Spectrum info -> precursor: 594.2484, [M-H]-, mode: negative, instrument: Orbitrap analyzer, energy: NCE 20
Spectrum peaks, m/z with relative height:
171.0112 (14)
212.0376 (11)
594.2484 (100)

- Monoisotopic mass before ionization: 595.2577
- Candidate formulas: C35H32F3N5O (-0.4 ppm), C29H37N7O5S (-3.4 ppm), C23H39ClFN7O8 (+4.0 ppm); 227 CHNOPSFCl formulas within 5 ppm
- Assigned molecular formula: C29H37N7O5S
- Which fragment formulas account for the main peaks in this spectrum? 212.0376 C9H10NO3S-
- Chemical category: Organoheterocyclic compounds > Diazanaphthalenes
- Please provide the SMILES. COc1ccc(S(=O)(=O)NC(CNc2nc(C)nc(N3CCC(c4ccc5c(n4)NCCC5)CC3)c2C)C(=O)O)cc1
